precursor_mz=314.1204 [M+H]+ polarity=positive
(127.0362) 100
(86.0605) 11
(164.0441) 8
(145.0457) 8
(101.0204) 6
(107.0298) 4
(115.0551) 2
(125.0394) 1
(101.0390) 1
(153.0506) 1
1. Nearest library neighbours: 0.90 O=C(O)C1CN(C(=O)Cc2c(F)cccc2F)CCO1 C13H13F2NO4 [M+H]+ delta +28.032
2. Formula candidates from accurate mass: C15H17F2NO4 (+1.8 ppm), C12H25Cl2N3S (-4.8 ppm), C8H20FN7OS2 (-7.5 ppm), C14H19NO7 (-9.7 ppm); 43 CHNOPSFCl formulas within 10 ppm
3. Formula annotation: C15H17F2NO4
4. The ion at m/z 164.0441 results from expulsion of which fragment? C5H12NO4
5. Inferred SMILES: O=C(O)C1CN(C(=O)CCCc2ccc(F)c(F)c2)CCO1
6. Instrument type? Bruker timsTOF Pro 2
7. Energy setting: 60 eV
8. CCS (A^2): 163.9
